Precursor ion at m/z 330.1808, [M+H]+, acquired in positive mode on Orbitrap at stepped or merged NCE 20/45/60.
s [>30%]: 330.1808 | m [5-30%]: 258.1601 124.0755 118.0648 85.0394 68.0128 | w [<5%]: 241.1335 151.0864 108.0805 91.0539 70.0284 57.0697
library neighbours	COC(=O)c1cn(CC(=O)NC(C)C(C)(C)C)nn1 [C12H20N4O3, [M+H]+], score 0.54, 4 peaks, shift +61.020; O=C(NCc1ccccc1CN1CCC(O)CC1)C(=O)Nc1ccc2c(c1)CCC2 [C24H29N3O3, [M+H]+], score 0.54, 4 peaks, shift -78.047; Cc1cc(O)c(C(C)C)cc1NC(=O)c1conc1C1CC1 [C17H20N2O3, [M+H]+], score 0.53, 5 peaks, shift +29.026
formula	C18H23N3O3
precursor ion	C18H24N3O3+
fragments	258.1601 C15H20N3O+, 241.1335 C15H17N2O+, 151.0864 C8H11N2O+, 91.0539 C7H7+, 57.0697 C4H9+
smiles	CCCCNc1cc(=O)n(-c2ccccc2C)nc1C(=O)OCC
